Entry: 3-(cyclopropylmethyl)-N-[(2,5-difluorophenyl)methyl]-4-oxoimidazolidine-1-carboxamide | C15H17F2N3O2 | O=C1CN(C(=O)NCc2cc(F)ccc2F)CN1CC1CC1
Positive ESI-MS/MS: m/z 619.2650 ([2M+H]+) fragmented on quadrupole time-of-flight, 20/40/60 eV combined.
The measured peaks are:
84.0816 : 28 (C5H10N+)
87.0561 : 12 (C3H7N2O+)
96.0813 : 2 (C6H10N+)
99.0553 : 2 (C4H7N2O+)
141.1027 : 92 (C7H13N2O+)
310.1367 : 100 (C15H18F2N3O2+)
CCS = 241.1
